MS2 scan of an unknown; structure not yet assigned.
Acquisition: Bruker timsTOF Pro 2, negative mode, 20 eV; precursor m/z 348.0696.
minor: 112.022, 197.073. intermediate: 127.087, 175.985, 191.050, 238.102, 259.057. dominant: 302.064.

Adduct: [M+HCOO]-. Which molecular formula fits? C11H17N3O3S2. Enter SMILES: Cc1nc(C)sc1S(=O)(=O)N1CC(C)C(C(N)=O)C1.
